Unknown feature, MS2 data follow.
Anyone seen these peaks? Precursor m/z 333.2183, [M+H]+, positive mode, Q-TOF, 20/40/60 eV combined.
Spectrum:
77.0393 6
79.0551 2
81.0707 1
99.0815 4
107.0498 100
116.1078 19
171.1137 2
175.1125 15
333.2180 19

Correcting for [M+H]+, the parent compound comes out at 333.2183 - 1.0073 = 332.2110 Da.
Against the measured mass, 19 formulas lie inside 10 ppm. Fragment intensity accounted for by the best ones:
C12H28N8OS +1.0 ppm, 90%
C19H28N2O3 +3.1 ppm, 100%
C13H29N6O2P +6.2 ppm, 90%
C12H25FN8O2 +7.7 ppm, 90%
C14H26F2N6O -7.8 ppm, 89%
Fragment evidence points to C19H28N2O3; deviation +3.1 ppm, 7 rings plus double bonds.
Subformula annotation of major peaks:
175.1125 C12H15O+, loss of C7H14N2O2
116.1078 C6H14NO+, loss of C13H15NO2
107.0498 C7H7O+, loss of C12H22N2O2; hydroxybenzyl
99.0815 C6H11O+, loss of C13H18N2O2
77.0393 C6H5+, loss of C13H24N2O3; phenyl
Fragment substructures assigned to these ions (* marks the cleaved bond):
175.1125 *Cc1ccc(OC2CCCC2)cc1
116.1078 *NC(C)C1CCOC1
107.0498 *Cc1ccc(O*)cc1
99.0815 *C(C)C1CCOC1
Match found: C19H28N2O3 / CC(NC(=O)NCc1ccc(OC2CCCC2)cc1)C1CCOC1
